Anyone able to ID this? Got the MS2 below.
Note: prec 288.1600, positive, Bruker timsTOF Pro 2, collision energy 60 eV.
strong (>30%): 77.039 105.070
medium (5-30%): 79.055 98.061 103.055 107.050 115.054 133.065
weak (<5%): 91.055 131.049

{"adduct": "[M+H]+", "formula": "C17H21NO3", "smiles": "O=C(C1CCc2ccccc2O1)N1CCOCC12CCC2"}
